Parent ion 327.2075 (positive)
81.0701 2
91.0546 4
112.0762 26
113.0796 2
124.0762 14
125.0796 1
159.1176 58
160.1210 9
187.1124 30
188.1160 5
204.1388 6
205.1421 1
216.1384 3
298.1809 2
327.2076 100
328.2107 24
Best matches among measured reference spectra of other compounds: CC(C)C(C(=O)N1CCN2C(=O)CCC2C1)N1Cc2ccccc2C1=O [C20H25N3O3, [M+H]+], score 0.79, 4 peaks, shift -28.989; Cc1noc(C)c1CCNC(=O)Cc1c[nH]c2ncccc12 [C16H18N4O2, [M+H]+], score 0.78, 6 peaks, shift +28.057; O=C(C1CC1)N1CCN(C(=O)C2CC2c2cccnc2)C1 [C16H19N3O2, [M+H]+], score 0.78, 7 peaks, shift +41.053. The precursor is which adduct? [M+H]+. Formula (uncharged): C20H26N2O2. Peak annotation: 204.1388 C13H18NO+, 187.1124 C13H15O+, 159.1176 C12H15+, 124.0762 C7H10NO+, 112.0762 C6H10NO+. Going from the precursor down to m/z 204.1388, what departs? C7H9NO. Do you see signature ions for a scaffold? 91.0546 = benzyl/tropylium. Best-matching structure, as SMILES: CCc1onc(C)c1CNC(=O)C1CCCCC1c1ccccc1. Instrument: Bruker timsTOF Pro 2. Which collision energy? 20 eV. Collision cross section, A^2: 176.8.
